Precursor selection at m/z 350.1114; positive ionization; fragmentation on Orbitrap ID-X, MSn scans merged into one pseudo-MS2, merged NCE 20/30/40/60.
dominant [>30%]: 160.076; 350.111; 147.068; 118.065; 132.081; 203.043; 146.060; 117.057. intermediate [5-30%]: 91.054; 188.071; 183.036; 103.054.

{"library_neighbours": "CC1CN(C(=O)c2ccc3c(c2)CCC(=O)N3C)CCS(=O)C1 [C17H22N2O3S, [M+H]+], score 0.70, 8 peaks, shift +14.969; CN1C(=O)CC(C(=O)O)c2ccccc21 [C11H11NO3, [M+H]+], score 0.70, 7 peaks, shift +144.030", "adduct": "[M+H]+", "formula": "C17H14F3N3O2", "smiles": "Cn1ccc2c(OCC(=O)Nc3ccc(C(F)(F)F)nc3)cccc21", "name": "EiM08-38345"}
